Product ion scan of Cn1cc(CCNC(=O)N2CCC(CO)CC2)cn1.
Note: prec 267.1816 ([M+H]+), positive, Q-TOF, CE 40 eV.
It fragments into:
strong (>30%): 116.108 [C6H14NO+] 109.077 [C6H9N2+] 98.097 [C6H12N+] 81.071 [C6H9+]
medium (5-30%): 152.082 [C7H10N3O+] 142.087 [C7H12NO2+] 79.055 [C6H7+] 99.081 [C6H11O+]
